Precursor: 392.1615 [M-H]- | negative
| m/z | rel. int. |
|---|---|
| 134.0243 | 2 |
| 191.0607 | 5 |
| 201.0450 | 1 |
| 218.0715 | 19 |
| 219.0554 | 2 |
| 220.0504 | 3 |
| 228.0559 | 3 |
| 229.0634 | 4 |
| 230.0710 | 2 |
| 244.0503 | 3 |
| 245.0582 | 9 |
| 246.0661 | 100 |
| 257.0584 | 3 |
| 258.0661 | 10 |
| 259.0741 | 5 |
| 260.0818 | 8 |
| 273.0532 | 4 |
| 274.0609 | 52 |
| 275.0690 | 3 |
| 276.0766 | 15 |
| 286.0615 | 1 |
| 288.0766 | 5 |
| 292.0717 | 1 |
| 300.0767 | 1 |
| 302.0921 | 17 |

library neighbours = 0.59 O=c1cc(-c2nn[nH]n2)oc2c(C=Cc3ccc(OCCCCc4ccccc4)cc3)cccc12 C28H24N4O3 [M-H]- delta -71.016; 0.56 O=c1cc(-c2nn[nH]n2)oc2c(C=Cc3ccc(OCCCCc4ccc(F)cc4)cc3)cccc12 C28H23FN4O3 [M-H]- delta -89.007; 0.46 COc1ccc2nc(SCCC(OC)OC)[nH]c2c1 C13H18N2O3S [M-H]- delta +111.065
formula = C22H23N3O4
fragments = 302.0921 C18H12N3O2-, 276.0766 C16H10N3O2-, 274.0609 C16H8N3O2-, 258.0661 C16H8N3O-, 246.0661 C15H8N3O-
name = Erlotinib
smiles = C#Cc1cccc(Nc2ncnc3cc(OCCOC)c(OCCOC)cc23)c1
instrument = Orbitrap ID-X
collision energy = NCE 60%
